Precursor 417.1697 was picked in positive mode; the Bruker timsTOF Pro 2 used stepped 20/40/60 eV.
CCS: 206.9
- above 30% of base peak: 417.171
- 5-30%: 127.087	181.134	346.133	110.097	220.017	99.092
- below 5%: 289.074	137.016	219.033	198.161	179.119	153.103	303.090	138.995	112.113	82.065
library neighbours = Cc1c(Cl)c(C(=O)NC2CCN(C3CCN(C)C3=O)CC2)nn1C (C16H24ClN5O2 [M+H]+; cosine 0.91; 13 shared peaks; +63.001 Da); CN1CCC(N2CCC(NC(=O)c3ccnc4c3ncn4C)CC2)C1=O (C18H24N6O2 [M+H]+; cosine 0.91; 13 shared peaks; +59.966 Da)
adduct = [M+H]+
candidate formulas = C21H25ClN4O3 (+2.2 ppm), C20H25N4O4P (+2.6 ppm), C17H21ClN10O (+8.6 ppm), C19H32ClF3S2 (+9.2 ppm), C13H24ClF3N8O2 (-9.3 ppm); 159 CHNOPSFCl formulas within 10 ppm
formula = C21H25ClN4O3
fragments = 346.133 C18H21ClN3O2+, 289.074 C15H14ClN2O2+, 220.017 C11H7ClNO2+, 181.134 C10H17N2O+, 127.087 C6H11N2O+, 110.097 C7H12N+, 99.092 C5H11N2+
smiles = CN1CCC(N2CCC(NC(=O)Cc3coc(-c4ccc(Cl)cc4)n3)CC2)C1=O
